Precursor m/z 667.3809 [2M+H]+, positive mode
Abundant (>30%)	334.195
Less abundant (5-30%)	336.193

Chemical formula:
C18H27N3OS
Assigned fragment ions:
334.195 C18H28N3OS+
MS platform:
Bruker timsTOF Pro 2
Collision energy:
20 eV
Collision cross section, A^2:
253.9
